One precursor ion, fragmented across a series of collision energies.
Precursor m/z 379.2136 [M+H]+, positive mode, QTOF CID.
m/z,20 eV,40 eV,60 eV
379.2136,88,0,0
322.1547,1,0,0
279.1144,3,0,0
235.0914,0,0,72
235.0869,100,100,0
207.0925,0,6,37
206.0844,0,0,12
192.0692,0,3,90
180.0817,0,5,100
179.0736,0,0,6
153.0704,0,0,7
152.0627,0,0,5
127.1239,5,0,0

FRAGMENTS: 235.0869 C15H11N2O+; 207.0925 C14H11N2+; 206.0844 C14H10N2+; 192.0692 C13H8N2+
FORMULA: C22H26N4O2
SMILES: C1CN(CCO)C(C)CN1C(=O)c1ccc2c(c1)ncn2-c1cccc(C)c1
